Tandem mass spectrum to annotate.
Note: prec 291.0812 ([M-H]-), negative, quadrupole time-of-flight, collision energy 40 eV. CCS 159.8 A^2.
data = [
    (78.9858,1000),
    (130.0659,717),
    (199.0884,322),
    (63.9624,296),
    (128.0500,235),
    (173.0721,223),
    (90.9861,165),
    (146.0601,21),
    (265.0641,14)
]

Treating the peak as [M-H]- leaves a neutral of 291.0812 + 1.0073 = 292.0885 Da.
Q: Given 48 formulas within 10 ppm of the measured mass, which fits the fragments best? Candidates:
C6H18ClFN6O2S +0.1 ppm, 100%
C14H16N2O3S +1.1 ppm, 100%
C8H17N6O2PS +4.6 ppm, 100%
C10H15F2N4O2P -5.5 ppm, 90%
Rather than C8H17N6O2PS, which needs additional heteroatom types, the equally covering C14H16N2O3S is selected (+1.1 ppm, RDBE 8).
Assigned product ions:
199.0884 C12H11N2O-, loss of C2H4O2S
130.0659 C9H8N-, loss of C5H7NO3S
128.0500 C9H6N-, loss of C5H9NO3S
78.9858 CH3O2S-, loss of C13H12N2O
63.9624 O2S-, loss of C14H15N2O
Parts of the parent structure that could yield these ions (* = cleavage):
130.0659 *Cc1c[nH]c2ccccc12
128.0500 *Cc1c[nH]c2ccccc12
Everything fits O=C(Cc1c[nH]c2ccccc12)N1CCS(=O)(=O)CC1, a C14H16N2O3S molecule.
